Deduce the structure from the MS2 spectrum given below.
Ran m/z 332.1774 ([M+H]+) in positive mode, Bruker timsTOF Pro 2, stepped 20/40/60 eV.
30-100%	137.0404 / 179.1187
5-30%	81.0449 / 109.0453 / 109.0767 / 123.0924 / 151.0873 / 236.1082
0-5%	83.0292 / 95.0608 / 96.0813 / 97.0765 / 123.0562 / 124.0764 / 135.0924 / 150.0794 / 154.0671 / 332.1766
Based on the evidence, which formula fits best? C18H22FN3O2. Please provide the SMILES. CCn1cc(C2OCCCC2NC(=O)c2cc(C)ccc2F)cn1.
